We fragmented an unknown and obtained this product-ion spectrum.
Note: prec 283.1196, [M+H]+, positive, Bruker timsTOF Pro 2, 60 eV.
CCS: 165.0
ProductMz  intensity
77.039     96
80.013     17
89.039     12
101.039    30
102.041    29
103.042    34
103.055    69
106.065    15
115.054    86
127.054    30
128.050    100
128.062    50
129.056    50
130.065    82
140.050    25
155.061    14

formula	C15H14N4O2
smiles	CCc1nc(Cn2nc(-c3ccccc3)ccc2=O)no1
